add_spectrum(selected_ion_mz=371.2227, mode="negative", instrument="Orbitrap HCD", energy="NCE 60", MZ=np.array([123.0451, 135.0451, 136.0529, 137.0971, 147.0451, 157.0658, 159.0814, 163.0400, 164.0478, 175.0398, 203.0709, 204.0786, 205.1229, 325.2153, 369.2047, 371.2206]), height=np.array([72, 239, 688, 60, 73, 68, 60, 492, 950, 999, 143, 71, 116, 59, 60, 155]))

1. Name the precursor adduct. [M-H]-
2. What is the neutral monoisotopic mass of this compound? 372.2301
3. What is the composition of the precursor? C23H31O4-
4. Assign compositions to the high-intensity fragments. 203.0709 C12H11O3-, 164.0478 C9H8O3-, 163.0400 C9H7O3-, 136.0529 C8H8O2-, 135.0451 C8H7O2-
5. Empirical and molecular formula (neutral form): C23H32O4
6. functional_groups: ketone, aldehyde, phenol, benzene ring
7. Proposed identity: LL-Z1272.Episilon
8. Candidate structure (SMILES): CC(=CCc1c(O)cc(C)c(C=O)c1O)CCC1(C)C(C)CCC(=O)C1C
